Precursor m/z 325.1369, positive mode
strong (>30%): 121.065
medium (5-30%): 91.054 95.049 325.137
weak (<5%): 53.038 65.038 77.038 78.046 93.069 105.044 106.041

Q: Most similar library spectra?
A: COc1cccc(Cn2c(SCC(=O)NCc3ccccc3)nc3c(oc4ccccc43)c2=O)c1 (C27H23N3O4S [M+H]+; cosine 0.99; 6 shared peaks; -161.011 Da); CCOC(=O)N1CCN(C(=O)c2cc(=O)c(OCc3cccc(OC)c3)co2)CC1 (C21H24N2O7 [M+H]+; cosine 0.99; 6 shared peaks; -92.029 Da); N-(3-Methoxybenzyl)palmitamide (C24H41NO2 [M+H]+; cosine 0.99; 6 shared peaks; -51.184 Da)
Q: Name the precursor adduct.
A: [M+H]+
Q: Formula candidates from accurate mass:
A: C19H20N2OS (0.0 ppm), C9H18F2N8OS (+1.2 ppm), C21H21ClO (+4.7 ppm); 23 CHNOPSFCl formulas within 5 ppm
Q: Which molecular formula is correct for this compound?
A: C19H20N2OS
Q: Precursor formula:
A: C19H21N2OS+
Q: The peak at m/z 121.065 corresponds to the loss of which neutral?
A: C11H12N2S
Q: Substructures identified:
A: methoxy, nitrile, thioether, benzene ring, pyridine
Q: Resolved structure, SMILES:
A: COc1ccccc1CSc1nc2c(cc1C#N)CCCCC2
Q: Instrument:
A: Orbitrap ID-X
Q: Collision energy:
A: NCE 20/30/60 merged
